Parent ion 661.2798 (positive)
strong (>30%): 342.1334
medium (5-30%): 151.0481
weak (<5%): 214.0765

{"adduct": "[2M+Na]+", "formula": "C15H18FN5O2", "fragments": "342.1334 C15H18FN5NaO2+; 151.0481 C5H8N2NaO2+", "groups": "amide; urea; benzene ring; pyrazole; aryl fluoride", "smiles": "CC(=O)NCCNC(=O)Nc1ccnn1Cc1ccccc1F", "instrument": "Bruker timsTOF Pro 2", "collision_energy": "20/40/60 eV combined", "ccs": "247.8"}
